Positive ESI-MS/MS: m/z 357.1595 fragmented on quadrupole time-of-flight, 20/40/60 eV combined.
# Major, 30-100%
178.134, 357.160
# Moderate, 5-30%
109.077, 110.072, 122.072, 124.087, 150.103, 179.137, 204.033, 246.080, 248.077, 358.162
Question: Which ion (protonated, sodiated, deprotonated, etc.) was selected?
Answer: [M+H]+
Question: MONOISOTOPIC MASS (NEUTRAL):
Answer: 356.1516
Question: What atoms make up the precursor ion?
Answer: C18H22ClN6+
Question: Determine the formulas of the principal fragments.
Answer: 246.080 C13H13ClN3+; 178.134 C10H16N3+; 110.072 C5H8N3+
Question: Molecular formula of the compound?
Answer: C18H21ClN6
Question: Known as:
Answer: 7-chloro-N-[1-(1,3-dimethyl-1H-pyrazol-5-yl)piperidin-3-yl]quinazolin-4-amine
Question: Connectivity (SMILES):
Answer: Cc1cc(N2CCCC(Nc3ncnc4cc(Cl)ccc34)C2)n(C)n1
